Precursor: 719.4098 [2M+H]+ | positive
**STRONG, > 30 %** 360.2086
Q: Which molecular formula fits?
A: C20H26FN3O2
Q: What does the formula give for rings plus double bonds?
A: 9
Q: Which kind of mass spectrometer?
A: Bruker timsTOF Pro 2
Q: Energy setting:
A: 20 eV
Q: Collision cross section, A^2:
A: 270.1
